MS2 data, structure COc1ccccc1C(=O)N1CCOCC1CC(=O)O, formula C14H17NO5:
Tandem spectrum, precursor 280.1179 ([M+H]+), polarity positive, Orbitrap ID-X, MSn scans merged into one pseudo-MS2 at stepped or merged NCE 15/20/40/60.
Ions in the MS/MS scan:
51.0229 18
53.0385 3
63.0229 9
64.0307 7
77.0385 29
79.0540 6
92.0256 29
95.0490 32
105.0334 2
135.0439 100
280.1184 5
